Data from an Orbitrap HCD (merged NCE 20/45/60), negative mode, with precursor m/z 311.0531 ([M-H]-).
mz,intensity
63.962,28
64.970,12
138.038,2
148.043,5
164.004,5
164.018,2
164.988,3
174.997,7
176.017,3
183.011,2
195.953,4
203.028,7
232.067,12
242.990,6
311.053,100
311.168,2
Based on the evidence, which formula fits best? C13H16N2O3S2
Looking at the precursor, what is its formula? C13H15N2O3S2-
Which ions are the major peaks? 242.990 C8H7N2O3S2-, 195.953 C7H2NO2S2-, 148.043 C5H10NO2S-, 64.970 HO2S-, 63.962 O2S-
What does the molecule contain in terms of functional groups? sulfonamide; benzene ring; thiazole
Putative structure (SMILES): Cn1c(=O)sc2cc(S(=O)(=O)NC3CCCC3)ccc21
